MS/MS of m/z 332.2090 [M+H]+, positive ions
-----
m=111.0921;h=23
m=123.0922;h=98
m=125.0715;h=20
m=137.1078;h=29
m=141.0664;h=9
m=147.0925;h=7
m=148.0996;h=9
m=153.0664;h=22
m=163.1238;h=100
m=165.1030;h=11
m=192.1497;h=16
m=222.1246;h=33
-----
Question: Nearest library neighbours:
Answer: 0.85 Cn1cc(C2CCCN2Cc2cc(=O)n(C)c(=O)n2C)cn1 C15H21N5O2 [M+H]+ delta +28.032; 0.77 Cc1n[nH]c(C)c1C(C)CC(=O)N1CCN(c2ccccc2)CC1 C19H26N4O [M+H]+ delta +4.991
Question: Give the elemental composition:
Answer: C17H25N5O2
Question: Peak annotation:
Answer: 222.1246 C11H16N3O2+; 163.1238 C10H15N2+; 123.0922 C7H11N2+
Question: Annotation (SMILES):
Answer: Cc1nn(C)c(C)c1C1CCCN1Cc1cc(=O)n(C)c(=O)n1C
Question: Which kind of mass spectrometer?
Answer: Bruker timsTOF Pro 2
Question: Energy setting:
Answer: 40 eV
Question: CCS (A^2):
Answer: 168.8
